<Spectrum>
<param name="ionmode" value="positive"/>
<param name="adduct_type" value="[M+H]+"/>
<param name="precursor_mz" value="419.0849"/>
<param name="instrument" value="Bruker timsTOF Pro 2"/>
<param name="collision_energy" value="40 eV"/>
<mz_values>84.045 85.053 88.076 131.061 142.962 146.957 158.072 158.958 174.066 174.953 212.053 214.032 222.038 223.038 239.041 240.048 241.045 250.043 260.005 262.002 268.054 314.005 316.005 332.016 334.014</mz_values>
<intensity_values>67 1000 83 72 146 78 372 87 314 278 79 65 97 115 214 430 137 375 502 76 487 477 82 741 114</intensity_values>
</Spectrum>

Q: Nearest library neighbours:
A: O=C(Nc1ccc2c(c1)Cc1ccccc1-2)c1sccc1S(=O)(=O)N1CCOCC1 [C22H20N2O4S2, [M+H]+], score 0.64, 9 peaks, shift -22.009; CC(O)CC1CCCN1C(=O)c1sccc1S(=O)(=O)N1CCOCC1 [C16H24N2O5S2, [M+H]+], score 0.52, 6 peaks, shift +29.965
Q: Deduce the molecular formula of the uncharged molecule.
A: C18H18N4O4S2
Q: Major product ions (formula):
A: 332.016 C14H10N3O3S2+, 314.005 C14H8N3O2S2+, 268.054 C14H10N3OS+, 260.005 C9H10NO4S2+, 250.043 C14H8N3S+
Q: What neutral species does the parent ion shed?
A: C4H9NO (morpholine) to 332.016
Q: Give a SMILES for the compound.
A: O=C(Nc1cccc(-c2ccn[nH]2)c1)c1sccc1S(=O)(=O)N1CCOCC1
